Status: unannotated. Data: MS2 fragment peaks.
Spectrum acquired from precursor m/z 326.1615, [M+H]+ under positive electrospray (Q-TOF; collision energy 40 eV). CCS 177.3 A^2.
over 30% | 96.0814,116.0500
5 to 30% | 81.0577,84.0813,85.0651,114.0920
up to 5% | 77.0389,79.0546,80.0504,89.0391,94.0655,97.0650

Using [M+H]+, the arithmetic 326.1615 - 1.0073 gives 325.1542 Da for M.
Taking C17H19N5O2 from the 30 candidates at 10 ppm (+1.1 ppm error, RDBE 11).
Product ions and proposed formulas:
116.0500 C8H6N+, loss of C9H14N4O2
114.0920 C6H12NO+, loss of C11H8N4O
97.0650 C6H9O+, loss of C11H11N5O
96.0814 C6H10N+, loss of C11H10N4O2
89.0391 C7H5+, loss of C10H15N5O2
85.0651 C5H9O+, loss of C12H11N5O
84.0813 C5H10N+, loss of C12H10N4O2; tetrahydropyridinium (piperidine type)
81.0577 C5H7N+, loss of C12H13N4O2
80.0504 C5H6N+, loss of C12H14N4O2
Structural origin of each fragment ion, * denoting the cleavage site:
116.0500 *Cc1ccc(C#N)cc1
114.0920 *CC1(O)CCCN(*)C1
89.0391 *Cc1ccc(*)cc1
Output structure n1ccn(CC2(O)CCCN(C(=O)Cc3ccc(C#N)cc3)C2)n1, formula C17H19N5O2.
